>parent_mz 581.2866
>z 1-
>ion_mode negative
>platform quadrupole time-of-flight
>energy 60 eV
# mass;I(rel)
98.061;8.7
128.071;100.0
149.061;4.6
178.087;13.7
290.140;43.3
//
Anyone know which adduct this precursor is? [2M-H]-. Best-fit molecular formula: C16H21NO4. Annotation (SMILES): O=C(O)C(CNC(=O)C1CCCOC1)Cc1ccccc1.
